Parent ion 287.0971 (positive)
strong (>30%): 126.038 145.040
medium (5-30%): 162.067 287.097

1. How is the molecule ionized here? [M+H]+
2. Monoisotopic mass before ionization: 286.0888
3. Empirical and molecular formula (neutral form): C14H14N4OS
4. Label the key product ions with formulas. 162.067 C8H8N3O+; 145.040 C8H5N2O+; 126.038 C6H8NS+
5. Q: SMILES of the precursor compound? c1cc(C(=O)NC(C)c2ncc(C)s2)c2[nH]ncc2c1
6. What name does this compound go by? N-[1-(5-methyl-1,3-thiazol-2-yl)ethyl]-1H-indazole-7-carboxamide
7. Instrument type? Bruker timsTOF Pro 2
8. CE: 20 eV
